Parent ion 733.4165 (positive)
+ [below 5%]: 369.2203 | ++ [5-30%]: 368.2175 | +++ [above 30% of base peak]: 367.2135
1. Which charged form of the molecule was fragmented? [2M+H]+
2. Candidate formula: C21H26N4O2
3. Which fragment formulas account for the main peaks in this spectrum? 367.2135 C21H27N4O2+
4. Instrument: Bruker timsTOF Pro 2
5. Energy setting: 40 eV
6. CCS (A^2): 269.1
